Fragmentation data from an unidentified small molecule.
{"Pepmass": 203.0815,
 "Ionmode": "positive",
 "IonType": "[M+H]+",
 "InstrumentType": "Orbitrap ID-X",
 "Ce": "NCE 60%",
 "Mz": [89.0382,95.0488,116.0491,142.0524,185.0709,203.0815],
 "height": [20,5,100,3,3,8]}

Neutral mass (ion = [M+H]+): 203.0815 - 1.0073 = 202.0742 Da.
Only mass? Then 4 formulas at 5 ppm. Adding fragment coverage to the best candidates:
C11H10N2O2 0.0 ppm, 100%
C8H14ClF3 +3.0 ppm, 0%
C6H11ClN6 +4.2 ppm, 0%
C6H13F3N2S -4.6 ppm, 0%
Checked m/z 142.0524 again - fits C9H6N2+ under C11H10N2O2, nothing fits under C8H14ClF3.
C11H10N2O2 was retained as the molecular formula: 0.0 ppm, RDBE 8, best fragment agreement.
Proposed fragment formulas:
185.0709 C11H9N2O+, loss of water (H2O)
142.0524 C9H6N2+, loss of C2H5O2
Fragment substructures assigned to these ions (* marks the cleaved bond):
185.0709 *C(=O)c1cc(-c2ccccc2)n(C)n1
142.0524 *c1cc(-c2ccccc2)n(*)n1
We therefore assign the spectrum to Cn1nc(C(=O)O)cc1-c1ccccc1, a compound of formula C11H10N2O2.
